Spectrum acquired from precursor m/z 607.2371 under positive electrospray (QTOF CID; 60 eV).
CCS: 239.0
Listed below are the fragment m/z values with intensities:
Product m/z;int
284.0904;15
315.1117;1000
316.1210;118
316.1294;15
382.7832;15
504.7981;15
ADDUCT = [2M+Na]+
NEUTRAL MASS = 292.1245
FORMULA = C15H20N2O2S
RDBE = 7
